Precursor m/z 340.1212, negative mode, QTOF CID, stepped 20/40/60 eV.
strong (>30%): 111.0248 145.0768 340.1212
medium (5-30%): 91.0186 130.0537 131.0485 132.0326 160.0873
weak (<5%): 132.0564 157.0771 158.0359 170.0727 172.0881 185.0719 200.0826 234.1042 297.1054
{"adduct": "[M-H]-", "formula": "C17H16FN5O2", "groups": "amide; benzene ring; aryl fluoride", "smiles": "CCc1nnnn1-c1ccccc1NC(=O)COc1ccccc1F"}
